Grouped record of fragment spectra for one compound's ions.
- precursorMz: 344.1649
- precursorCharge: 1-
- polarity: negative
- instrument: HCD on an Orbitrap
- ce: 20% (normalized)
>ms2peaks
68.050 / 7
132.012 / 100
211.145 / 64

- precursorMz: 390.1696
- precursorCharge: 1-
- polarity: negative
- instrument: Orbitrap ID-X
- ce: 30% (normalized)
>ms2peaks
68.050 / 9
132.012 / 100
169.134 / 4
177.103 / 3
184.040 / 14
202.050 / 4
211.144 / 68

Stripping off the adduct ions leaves 345.1722 from 344.1649 as [M-H]-, 345.1714 from 390.1696 as [M+HCOO]-.
- Formula: C15H27N3O4S
- Peak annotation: from the [M-H]- precursor, 211.145 C11H19N2O2-, 132.012 C4H6NO2S-, 68.050 C4H6N-
- Canonical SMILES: CC(C)N1C(=O)CN(C(=O)CC2(C)CCS(=O)(=O)N2)CC1(C)C
